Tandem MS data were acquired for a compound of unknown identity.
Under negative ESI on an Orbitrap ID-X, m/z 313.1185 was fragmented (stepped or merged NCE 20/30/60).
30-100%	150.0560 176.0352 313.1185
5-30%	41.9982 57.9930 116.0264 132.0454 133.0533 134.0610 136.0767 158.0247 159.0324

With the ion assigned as [M-H]-, the free molecule has mass 313.1185 + 1.0073 = 314.1258.
How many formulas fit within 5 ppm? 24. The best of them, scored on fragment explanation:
C11H19N6O3P +0.5 ppm, 100%
C10H15FN8O3 +2.1 ppm, 100%
C17H18N2O4 -2.8 ppm, 100%
Coverage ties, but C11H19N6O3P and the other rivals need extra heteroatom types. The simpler C17H18N2O4 is right (-2.8 ppm; RDBE 10).
Candidate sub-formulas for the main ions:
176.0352 C9H6NO3-, loss of C8H11NO
158.0247 C9H4NO2-, loss of C8H13NO2
150.0560 C8H8NO2-, loss of C9H9NO2
136.0767 C8H10NO-, loss of C9H7NO3
134.0610 C8H8NO-, loss of C9H9NO3
57.9930 CNO2-, loss of C16H17NO2
41.9982 CNO-, loss of C16H17NO3; cyanate
Structural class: Phenylacetamides
Identification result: HPOB (C17H18N2O4) with SMILES c1cccc(N(CCO)C(=O)Cc2ccc(C(=O)NO)cc2)c1.
